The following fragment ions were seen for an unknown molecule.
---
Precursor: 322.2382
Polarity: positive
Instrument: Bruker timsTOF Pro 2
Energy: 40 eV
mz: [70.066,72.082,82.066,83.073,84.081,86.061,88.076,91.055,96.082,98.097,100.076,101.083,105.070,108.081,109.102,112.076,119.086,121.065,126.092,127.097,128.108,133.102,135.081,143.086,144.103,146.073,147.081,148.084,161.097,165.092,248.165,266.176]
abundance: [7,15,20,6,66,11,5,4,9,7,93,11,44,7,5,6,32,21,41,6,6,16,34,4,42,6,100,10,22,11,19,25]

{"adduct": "[M+H]+", "precursor_ion": "C19H32NO3+", "formula": "C19H31NO3", "rdbe": "5", "smiles": "Cc1cccc(C)c1OCC(O)CNC1CC(C)(C)OC1(C)C"}
